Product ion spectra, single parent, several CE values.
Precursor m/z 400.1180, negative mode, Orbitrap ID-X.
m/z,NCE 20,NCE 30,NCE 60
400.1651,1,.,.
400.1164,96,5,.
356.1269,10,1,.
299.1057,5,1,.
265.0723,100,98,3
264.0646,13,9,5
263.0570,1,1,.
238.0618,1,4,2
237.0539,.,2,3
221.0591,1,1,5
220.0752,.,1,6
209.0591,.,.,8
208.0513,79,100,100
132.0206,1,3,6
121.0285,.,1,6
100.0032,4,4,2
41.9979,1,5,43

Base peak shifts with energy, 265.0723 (C16H11NO3-) first, then 208.0513 (C14H8O2-) at the top of the ramp.
Question: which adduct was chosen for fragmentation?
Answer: [M-H]-
Question: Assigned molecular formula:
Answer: C24H19NO5
Question: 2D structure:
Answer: c1(OCc2ccccc2)ccc2oc(-c3ccccc3)c(C(=O)NCC(=O)O)c2c1
